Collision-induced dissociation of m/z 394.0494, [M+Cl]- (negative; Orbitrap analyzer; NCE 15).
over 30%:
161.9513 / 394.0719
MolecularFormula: C15H19Cl2N3O3. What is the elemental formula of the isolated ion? C15H19Cl3N3O3-. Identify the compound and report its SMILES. CC(C)(COc1ncc(Cl)cc1Cl)NC(=O)C1CC(=O)N(C)C1.
